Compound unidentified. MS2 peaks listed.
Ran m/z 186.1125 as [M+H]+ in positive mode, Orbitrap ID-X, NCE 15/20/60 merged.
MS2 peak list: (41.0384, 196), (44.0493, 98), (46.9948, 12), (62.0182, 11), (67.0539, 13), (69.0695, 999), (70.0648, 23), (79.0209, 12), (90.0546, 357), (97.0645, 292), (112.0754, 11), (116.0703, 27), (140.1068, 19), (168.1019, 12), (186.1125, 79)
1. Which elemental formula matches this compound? C9H15NO3
2. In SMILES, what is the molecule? CC(NC(=O)C1CCCC1)C(=O)O
